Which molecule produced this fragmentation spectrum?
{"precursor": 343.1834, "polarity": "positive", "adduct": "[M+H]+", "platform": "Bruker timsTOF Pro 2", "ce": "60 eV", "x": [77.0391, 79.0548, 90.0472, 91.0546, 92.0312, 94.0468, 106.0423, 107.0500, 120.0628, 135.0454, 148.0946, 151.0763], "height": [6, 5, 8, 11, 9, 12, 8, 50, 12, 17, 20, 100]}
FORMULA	C17H24F2N2O3
SMILES	COc1ccc(CC(=O)NC2CCN(CC(F)F)CC2)cc1OC
